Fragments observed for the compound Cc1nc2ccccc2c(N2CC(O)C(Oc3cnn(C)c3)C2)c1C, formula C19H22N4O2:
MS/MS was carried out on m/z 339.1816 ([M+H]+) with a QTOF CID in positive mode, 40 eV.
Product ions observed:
157.0893;4
158.0969;3
183.0926;11
185.1081;100
197.1080;7
225.1393;90
241.1341;7
339.1824;7
